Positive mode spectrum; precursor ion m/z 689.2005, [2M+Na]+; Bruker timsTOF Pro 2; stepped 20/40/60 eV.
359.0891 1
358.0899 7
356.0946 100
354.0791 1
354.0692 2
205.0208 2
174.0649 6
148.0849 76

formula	C15H16FN5OS
precursor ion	C30H32F2N10NaO2S2+
fragments	148.0849 C6H11N3Na+
smiles	Cc1cc2sc(NC(=O)NCCc3ccn(C)n3)nc2cc1F
